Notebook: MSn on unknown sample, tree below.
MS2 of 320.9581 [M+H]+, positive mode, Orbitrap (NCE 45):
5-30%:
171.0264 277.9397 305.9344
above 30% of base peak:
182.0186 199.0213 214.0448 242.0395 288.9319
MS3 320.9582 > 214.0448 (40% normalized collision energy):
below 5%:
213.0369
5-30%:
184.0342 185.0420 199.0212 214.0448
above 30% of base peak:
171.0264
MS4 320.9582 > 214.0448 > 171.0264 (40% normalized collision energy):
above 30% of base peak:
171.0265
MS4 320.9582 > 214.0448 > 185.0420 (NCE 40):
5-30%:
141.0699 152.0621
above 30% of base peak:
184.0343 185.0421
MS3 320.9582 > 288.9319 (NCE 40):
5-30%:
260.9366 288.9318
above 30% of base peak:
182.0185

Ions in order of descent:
C14H10BrO2S+ -(CBrO)-> C13H10OS+ -(C2H3O)-> C11H7S+
C14H10BrO2S+ -(CBrO)-> C13H10OS+ -(CHO)-> C12H9S+
C14H10BrO2S+ -(CH4O)-> C13H6BrOS+
Question: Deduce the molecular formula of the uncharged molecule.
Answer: C14H9BrO2S
Question: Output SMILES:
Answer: COc1cc2ccccc2c(=O)c2cc(Br)sc12
